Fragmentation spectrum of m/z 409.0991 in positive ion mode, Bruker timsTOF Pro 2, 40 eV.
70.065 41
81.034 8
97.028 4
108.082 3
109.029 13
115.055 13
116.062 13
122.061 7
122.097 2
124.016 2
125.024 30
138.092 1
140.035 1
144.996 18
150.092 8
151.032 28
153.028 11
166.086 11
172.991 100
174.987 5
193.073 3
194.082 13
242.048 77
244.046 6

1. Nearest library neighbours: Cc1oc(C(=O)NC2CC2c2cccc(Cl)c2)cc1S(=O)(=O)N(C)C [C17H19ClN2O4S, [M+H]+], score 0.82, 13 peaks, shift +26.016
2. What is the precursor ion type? [M+H]+
3. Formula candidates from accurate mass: C18H13FN8OS (+0.3 ppm), C19H21ClN2O4S (+1.9 ppm), C15H19F3N4O2S2 (+4.1 ppm), C15H17FN8OS2 (-8.0 ppm), C24H21ClO2S (-8.0 ppm); 224 CHNOPSFCl formulas within 10 ppm
4. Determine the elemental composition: C19H21ClN2O4S
5. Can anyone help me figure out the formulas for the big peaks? 242.048 C10H12NO4S+; 172.991 C6H5O4S+; 70.065 C4H8N+
6. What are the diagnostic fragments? 70.065 = pyrrolinium (proline/pyrrolidine immonium)
7. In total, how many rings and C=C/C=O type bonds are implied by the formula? 10
8. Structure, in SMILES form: Cc1oc(C(=O)NC2CC2c2cccc(Cl)c2)cc1S(=O)(=O)N1CCCC1
